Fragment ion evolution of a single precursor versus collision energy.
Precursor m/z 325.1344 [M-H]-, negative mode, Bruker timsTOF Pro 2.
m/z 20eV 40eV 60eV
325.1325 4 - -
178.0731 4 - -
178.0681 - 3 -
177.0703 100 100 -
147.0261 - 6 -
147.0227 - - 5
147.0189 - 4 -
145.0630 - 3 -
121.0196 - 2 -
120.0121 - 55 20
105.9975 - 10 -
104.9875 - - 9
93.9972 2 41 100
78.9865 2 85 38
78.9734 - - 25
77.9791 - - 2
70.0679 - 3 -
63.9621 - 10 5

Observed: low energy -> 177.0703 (C6H13N2O2S-) base peak; high energy -> 93.9972 (CH4NO2S-) base peak.
{"formula": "C14H22N4O3S", "smiles": "c1(C(C)NC(=O)N2CCCN(S(C)(=O)=O)CC2)cccnc1"}
